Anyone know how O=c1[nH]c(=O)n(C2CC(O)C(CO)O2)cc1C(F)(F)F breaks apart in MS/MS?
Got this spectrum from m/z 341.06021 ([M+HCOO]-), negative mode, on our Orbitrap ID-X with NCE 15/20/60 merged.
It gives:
+++ (over 30%): m/z 295.05359
++ (5 to 30%): m/z 41.99805
+ (up to 5%): m/z 252.04769,181.99084,180.02681,179.00655,66.03436,44.99773
